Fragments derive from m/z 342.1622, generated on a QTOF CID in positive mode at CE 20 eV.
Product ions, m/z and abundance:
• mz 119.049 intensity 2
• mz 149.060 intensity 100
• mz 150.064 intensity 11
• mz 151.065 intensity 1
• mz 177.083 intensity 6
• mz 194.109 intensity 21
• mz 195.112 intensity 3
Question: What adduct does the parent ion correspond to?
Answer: [M+H]+
Question: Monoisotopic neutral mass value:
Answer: 341.1540
Question: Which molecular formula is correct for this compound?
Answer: C19H20FN3O2
Question: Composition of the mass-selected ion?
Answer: C19H21FN3O2+
Question: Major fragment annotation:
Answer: 194.109 C10H13FN3+, 177.083 C10H10FN2+, 149.060 C9H9O2+
Question: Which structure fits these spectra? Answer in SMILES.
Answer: n1c(CNC(C)c2ccc3c(c2)OCO3)n(CC)c2ccc(F)cc12
